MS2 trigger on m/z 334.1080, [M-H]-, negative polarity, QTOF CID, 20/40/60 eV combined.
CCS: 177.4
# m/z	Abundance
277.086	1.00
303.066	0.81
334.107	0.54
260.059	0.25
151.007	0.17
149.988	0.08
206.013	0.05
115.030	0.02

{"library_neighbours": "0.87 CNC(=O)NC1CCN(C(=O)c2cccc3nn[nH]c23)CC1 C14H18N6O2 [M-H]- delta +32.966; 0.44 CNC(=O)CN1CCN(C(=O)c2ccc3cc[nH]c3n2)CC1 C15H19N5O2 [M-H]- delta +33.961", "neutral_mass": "335.1149", "formula": "C15H18ClN5O2", "fragments": "303.066 C14H12ClN4O2-, 277.086 C13H14ClN4O-, 260.059 C13H11ClN3O-, 206.013 C9H5ClN3O-, 151.007 C7H4ClN2-", "groups": "amide, urea, benzene ring, piperidine, pyrazole, aryl chloride", "smiles": "CNC(=O)NC1CCN(C(=O)c2n[nH]c3ccc(Cl)cc23)CC1"}
